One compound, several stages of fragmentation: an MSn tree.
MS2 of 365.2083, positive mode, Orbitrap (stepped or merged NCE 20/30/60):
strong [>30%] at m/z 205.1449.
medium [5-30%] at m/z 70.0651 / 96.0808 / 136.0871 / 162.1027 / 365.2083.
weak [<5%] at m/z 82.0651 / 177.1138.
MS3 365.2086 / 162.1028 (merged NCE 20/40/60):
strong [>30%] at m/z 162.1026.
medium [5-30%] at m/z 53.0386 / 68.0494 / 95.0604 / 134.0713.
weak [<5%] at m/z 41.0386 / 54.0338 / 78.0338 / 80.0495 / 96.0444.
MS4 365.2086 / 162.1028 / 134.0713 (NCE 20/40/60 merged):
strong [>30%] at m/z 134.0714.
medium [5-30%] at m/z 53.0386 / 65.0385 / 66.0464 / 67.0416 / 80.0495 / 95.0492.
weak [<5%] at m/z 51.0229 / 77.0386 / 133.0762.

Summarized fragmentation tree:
C20H25N6O+, minus C11H13N3O gives C9H12N3+, minus C2H4 gives C7H8N3+
adduct	[M+H]+
formula	C20H24N6O
name	3-(5-cyclopropyl-1H-1,2,4-triazol-3-yl)-1-[2-(3-phenyl-1,2,4-oxadiazol-5-yl)ethyl]piperidine
smiles	c1ccc(-c2noc(CCN3CCCC(c4n[nH]c(C5CC5)n4)C3)n2)cc1
